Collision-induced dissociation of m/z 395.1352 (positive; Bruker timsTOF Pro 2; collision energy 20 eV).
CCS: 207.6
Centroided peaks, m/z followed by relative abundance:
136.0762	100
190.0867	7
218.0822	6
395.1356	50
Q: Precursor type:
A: [M+H]+
Q: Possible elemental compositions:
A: C20H18N4O5 (+0.5 ppm), C17H27FO5S2 (-1.2 ppm), C17H19FN4O6 (-2.4 ppm), C16H26O9S (-4.6 ppm); 161 CHNOPSFCl formulas within 10 ppm
Q: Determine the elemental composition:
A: C20H18N4O5
Q: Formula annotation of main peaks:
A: 218.0822 C12H12NO3+; 190.0867 C11H12NO2+; 136.0762 C8H10NO+
Q: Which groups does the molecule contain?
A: amide; lactam; methoxy; benzene ring
Q: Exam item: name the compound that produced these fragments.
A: 1-(4-methoxyphenyl)-5-oxo-N-[4-(5-oxo-4,5-dihydro-1,2,4-oxadiazol-3-yl)phenyl]pyrrolidine-3-carboxamide
Q: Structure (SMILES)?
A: COc1ccc(N2CC(C(=O)Nc3ccc(-c4noc(=O)[nH]4)cc3)CC2=O)cc1
